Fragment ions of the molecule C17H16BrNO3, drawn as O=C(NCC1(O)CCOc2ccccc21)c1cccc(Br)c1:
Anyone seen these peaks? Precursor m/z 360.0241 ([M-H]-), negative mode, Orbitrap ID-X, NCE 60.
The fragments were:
[78.9182,100]|[93.0339,17]|[41.9980,16]|[147.0443,16]|[197.9550,11]|[119.0495,2]|[71.0132,2]
